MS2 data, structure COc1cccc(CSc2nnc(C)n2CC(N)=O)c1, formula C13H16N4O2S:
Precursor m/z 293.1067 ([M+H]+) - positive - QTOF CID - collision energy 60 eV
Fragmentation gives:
over 30%: 78.0466 [C6H6+] / 91.0546 [C7H7+] / 121.0654 [C8H9O+]. 5 to 30%: 77.0386 [C6H5+] / 106.0414 [C5H4N3+].
CCS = 163.8
